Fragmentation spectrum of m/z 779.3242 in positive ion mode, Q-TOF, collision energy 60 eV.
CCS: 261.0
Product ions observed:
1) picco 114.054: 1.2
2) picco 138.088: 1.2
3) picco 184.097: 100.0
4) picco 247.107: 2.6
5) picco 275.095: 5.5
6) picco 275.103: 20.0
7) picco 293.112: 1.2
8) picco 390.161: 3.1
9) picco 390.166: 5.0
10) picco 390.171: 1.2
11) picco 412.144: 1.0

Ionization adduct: [2M+H]+
Provide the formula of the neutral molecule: C19H23N3O6
Elemental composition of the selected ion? C38H47N6O12+
Which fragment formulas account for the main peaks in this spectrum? 390.166 C19H24N3O6+; 184.097 C9H14NO3+
Predicted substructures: carboxylic acid; amide; methoxy; benzene ring; pyrrolidine; pyrimidine
SMILES: COc1cc2ncn(CCCC(=O)N3CCCC3C(=O)O)c(=O)c2cc1OC
What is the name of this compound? 1-[4-(6,7-dimethoxy-4-oxo-3,4-dihydroquinazolin-3-yl)butanoyl]pyrrolidine-2-carboxylic acid
